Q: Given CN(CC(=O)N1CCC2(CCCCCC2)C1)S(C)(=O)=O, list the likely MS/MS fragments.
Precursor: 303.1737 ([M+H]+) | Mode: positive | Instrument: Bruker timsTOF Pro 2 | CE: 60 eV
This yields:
Major, >30% | 182.155, 95.086, 81.070, 154.160, 122.027
Moderate, 5-30% | 67.054, 78.985, 79.054, 152.144, 93.070, 109.102, 69.070, 83.085
Minor, <5% | 77.039, 96.082, 124.023
